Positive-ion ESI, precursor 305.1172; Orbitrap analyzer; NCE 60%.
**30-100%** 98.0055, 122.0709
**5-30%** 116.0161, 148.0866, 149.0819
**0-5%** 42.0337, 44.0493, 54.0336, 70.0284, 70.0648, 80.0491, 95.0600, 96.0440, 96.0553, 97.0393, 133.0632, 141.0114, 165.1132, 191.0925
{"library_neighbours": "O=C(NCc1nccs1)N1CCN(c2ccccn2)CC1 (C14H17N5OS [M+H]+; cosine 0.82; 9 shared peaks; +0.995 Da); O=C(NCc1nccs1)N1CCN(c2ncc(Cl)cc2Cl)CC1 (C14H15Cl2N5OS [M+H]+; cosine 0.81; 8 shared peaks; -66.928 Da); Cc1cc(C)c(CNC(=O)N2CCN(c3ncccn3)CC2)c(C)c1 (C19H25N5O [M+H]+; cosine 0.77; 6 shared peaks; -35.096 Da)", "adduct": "[M+H]+", "formula": "C13H16N6OS", "rdbe": "9", "smiles": "O=C(NCc1nccs1)N1CCN(c2ncccn2)CC1"}
